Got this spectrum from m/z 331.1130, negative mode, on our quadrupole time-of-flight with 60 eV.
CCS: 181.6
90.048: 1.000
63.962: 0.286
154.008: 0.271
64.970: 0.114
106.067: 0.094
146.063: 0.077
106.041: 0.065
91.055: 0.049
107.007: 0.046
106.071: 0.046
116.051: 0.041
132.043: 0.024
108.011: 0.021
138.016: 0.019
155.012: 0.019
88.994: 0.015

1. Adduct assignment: [M-H]-
2. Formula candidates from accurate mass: C17H20N2O3S (+2.4 ppm), C12H27Cl2N2O2P (+4.7 ppm), C10H20F3N4O3P (-6.7 ppm); 74 CHNOPSFCl formulas within 10 ppm
3. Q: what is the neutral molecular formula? C17H20N2O3S
4. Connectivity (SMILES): CCNS(=O)(=O)c1ccc(CC(=O)Nc2ccccc2C)cc1
